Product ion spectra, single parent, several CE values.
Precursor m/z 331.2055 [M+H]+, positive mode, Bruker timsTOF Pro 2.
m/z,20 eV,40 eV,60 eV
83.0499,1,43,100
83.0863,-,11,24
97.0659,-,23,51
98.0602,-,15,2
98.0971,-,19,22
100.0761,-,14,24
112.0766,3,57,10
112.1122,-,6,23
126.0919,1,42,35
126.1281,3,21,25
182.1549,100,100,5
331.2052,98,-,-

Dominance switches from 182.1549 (C11H20NO+) to 83.0499 (C5H7O+) across the collision energy range.
Question: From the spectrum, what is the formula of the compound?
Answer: C16H30N2O3S
Question: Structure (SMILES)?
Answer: N1(C(=O)NCCS(=O)(=O)C2CC2)CCC(C)(C)CC(C)(C)C1
